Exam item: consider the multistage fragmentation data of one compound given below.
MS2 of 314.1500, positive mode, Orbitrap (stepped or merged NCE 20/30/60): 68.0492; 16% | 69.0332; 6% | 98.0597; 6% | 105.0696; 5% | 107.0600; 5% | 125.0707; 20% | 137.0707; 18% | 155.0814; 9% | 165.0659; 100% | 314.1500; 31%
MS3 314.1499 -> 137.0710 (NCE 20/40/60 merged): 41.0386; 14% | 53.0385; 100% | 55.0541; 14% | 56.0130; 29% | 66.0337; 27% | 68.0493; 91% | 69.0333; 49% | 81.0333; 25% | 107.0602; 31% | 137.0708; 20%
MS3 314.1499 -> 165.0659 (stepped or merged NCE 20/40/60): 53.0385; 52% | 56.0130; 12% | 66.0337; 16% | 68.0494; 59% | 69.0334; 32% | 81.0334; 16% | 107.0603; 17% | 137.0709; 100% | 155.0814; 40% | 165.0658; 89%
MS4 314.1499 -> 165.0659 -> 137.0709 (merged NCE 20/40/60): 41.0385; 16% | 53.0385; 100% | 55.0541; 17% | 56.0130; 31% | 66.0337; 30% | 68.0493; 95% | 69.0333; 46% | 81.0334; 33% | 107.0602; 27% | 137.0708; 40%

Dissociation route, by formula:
C17H20N3O3+ -(C10H11NO2)-> C7H9N2O+
C17H20N3O3+ -(C9H11NO)-> C8H9N2O2+ -(CO)-> C7H9N2O+
Question: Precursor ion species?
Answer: [M+H]+
Question: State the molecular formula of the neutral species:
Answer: C17H19N3O3
Question: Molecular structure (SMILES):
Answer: Cc1ncn(CC(=O)NCC2COc3ccccc32)c(=O)c1C
